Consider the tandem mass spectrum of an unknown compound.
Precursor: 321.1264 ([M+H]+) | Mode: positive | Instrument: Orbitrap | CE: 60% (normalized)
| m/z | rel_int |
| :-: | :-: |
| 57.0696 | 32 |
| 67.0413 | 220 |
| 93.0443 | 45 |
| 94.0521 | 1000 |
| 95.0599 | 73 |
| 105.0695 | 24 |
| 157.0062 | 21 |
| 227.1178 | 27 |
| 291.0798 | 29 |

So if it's [M+H]+, the molecule itself is 321.1264 - 1.0073 = 320.1191 Da.
Mass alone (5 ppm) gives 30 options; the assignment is C16H20N2O3S, error -1.1 ppm, RDBE 8.
Candidate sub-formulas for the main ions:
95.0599 C5H7N2+, loss of C11H14O3S
94.0521 C5H6N2+, loss of C11H15O3S
93.0443 C5H5N2+, loss of C11H16O3S
57.0696 C4H9+, loss of C12H12N2O3S; butyl cation
Structural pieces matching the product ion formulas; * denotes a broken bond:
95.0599 *Nc1cccnc1
94.0521 *Nc1cccnc1
93.0443 *Nc1cccnc1
57.0696 *C(C)(C)C
The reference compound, COc1ccc(C(C)(C)C)cc1S(=O)(=O)Nc1cccnc1, has the formula C16H20N2O3S.
